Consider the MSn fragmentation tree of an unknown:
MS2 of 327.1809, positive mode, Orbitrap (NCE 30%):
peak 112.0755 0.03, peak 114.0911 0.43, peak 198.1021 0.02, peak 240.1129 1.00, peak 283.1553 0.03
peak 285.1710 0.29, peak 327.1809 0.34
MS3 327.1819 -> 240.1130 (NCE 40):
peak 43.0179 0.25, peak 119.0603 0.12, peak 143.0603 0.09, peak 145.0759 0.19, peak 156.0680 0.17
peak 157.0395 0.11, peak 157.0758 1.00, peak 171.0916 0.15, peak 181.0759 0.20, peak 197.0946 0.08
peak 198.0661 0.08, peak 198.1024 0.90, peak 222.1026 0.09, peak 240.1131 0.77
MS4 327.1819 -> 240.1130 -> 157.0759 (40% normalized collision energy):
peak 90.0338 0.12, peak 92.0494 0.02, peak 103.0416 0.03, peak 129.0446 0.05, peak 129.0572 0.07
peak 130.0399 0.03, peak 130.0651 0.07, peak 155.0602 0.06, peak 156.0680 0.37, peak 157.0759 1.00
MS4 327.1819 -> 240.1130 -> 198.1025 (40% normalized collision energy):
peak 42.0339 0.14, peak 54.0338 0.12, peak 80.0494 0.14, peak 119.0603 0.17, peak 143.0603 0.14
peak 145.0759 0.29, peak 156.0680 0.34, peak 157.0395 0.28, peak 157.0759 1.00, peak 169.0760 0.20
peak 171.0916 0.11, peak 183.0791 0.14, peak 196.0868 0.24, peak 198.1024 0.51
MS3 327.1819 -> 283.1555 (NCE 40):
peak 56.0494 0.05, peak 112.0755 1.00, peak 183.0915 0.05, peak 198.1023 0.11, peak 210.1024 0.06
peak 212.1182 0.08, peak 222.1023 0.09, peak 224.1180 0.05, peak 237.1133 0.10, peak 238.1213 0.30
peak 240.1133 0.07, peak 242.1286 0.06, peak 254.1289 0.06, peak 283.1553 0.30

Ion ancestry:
C18H23N4O2+ -(C4H9NO)-> C14H14N3O+ -(C2H2O)-> C12H12N3+
C18H23N4O2+ -(C2H4O)-> C16H19N4O+
1. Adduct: [M+H]+
2. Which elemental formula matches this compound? C18H22N4O2
3. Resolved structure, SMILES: C1CN(CCn2c3ccccc3n3nc(C)c(C(C)=O)c23)CCO1
